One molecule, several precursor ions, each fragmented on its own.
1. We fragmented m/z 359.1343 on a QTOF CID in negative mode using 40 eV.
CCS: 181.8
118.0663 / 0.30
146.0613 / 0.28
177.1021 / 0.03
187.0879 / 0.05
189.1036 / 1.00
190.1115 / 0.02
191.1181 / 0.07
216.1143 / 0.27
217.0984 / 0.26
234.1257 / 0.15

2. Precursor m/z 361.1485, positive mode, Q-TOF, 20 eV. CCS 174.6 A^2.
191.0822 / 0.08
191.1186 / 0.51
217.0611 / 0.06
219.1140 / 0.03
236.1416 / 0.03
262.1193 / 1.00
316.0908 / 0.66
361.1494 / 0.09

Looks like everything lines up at 360.1416 from 359.1343 as [M-H]-; 360.1412 from 361.1485 as [M+H]+ neutral.
FORMULA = C15H19F3N4O3
FRAGMENTS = from the [M-H]- precursor, 217.0984 C12H13N2O2-; 216.1143 C12H14N3O-; 189.1036 C11H13N2O-; 146.0613 C9H8NO-; 118.0663 C8H8N-
SMILES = N(CC(=O)NC(=O)NCC(F)(F)F)c1cc(C(=O)NCC)ccc1C
